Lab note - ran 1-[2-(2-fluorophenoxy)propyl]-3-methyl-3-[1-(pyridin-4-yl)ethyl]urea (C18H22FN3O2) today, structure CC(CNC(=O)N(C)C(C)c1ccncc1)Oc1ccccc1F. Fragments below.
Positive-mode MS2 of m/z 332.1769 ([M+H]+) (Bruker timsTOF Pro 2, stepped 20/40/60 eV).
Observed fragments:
|MZ|intensity|
|:---|:---|
|332.178|100.0|
|135.092|86.0|
|80.050|35.9|
|106.066|19.6|
|94.066|10.3|
|121.076|10.3|
|107.070|9.9|
|220.145|4.6|
|137.106|3.8|
|118.066|2.5|
|79.042|2.4|
|108.080|2.3|
